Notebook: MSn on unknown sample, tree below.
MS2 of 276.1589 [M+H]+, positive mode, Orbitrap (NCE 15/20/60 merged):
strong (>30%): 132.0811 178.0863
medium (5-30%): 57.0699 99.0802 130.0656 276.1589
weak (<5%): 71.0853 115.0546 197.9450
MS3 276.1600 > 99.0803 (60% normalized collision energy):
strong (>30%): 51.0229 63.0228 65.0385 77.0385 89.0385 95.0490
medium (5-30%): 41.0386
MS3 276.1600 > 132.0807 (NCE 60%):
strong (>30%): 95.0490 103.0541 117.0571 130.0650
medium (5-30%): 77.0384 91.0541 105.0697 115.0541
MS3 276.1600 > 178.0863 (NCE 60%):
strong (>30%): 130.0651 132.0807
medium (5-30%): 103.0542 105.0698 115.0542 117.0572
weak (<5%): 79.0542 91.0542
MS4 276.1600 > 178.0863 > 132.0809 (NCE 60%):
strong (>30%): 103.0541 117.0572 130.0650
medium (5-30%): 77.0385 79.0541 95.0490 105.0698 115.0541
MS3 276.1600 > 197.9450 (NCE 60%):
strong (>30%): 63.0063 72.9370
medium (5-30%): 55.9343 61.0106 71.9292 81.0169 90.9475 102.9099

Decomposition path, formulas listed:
C16H22NO3+ -(C10H11NO2)-> C6H11O+
C16H22NO3+ -(C7H12O3)-> C9H10N+
C16H22NO3+ -(C6H10O)-> C10H12NO2+ -(CH2O2)-> C9H10N+
Question: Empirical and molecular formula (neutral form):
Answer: C16H21NO3
Question: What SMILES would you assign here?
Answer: CC(C)(C)CC(=O)N1Cc2ccccc2CC1C(=O)O
